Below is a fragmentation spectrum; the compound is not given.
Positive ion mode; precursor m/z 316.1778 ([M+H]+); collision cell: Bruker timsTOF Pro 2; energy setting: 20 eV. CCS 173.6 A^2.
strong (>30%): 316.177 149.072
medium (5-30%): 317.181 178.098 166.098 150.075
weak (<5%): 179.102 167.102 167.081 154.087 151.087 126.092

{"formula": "C16H21N5O2", "smiles": "CN(C)c1ccncc1C(=O)NCC1CCOC1c1cn[nH]c1", "name": "4-(dimethylamino)-N-{[(2S,3R)-2-(1H-pyrazol-4-yl)oxolan-3-yl]methyl}pyridine-3-carboxamide"}
